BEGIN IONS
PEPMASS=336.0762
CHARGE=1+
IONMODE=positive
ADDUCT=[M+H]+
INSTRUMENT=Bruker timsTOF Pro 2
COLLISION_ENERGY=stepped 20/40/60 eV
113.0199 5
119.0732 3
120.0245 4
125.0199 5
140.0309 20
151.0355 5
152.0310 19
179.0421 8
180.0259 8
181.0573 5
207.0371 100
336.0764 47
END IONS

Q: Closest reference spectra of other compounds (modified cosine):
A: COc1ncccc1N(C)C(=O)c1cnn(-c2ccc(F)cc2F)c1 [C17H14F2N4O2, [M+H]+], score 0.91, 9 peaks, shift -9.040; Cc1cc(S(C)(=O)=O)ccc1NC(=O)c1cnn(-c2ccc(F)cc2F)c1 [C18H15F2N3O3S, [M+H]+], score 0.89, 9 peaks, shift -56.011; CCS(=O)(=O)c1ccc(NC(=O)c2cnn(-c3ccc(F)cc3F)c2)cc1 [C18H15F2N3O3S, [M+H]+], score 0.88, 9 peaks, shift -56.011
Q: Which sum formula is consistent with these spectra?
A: C16H9F4N3O
Q: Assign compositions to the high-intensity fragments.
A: 207.0371 C10H5F2N2O+, 140.0309 C7H4F2N+, 113.0199 C6H3F2+
Q: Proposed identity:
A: 1-(2,4-difluorophenyl)-N-(2,5-difluorophenyl)-1H-pyrazole-4-carboxamide
Q: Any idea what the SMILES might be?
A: O=C(Nc1cc(F)ccc1F)c1cnn(-c2ccc(F)cc2F)c1
